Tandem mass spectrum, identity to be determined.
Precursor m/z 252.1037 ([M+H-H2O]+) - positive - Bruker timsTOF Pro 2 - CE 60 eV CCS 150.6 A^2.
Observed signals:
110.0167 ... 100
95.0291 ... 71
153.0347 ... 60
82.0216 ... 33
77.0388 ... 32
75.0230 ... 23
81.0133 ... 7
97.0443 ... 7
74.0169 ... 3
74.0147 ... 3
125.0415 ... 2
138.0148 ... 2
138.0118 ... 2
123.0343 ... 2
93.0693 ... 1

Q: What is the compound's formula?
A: C13H16FNO4
Q: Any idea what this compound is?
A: 3-[(2-fluoro-4-methoxyphenyl)formamido]-2-methylbutanoic acid
Q: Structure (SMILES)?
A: COc1ccc(C(=O)NC(C)C(C)C(=O)O)c(F)c1
